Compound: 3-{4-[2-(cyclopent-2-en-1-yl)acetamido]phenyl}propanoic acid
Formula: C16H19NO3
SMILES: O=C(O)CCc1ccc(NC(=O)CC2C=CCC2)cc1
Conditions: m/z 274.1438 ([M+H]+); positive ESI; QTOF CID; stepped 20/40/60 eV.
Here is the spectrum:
Mass,Int.
83.086,326
91.055,291
106.066,560
118.066,659
122.061,269
192.066,322
214.123,560
274.144,999
CCS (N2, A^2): 169.1
